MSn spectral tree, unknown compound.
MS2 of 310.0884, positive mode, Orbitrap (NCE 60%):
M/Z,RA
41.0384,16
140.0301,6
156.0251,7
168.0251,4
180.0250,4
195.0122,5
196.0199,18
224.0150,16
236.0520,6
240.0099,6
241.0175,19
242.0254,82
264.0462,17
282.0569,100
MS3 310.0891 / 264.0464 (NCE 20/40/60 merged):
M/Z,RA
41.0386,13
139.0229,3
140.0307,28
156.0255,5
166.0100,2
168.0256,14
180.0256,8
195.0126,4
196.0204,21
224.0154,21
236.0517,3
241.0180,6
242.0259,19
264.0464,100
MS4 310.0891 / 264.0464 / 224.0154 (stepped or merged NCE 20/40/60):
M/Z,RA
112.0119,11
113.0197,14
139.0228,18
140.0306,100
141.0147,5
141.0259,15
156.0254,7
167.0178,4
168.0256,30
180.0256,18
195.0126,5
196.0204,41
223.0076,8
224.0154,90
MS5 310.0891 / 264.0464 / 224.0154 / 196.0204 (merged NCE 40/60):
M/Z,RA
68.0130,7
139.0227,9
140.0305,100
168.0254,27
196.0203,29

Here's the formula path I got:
C15H14F2NO4+, minus C2H6O gives C13H8F2NO3+, minus C3H4 gives C10H4F2NO3+, minus CO gives C9H4F2NO2+
{"adduct": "[M+H]+", "formula": "C15H13F2NO4", "smiles": "CCOC(=O)c1cn2c3c(c(F)c(F)cc3c1=O)OCC2C"}
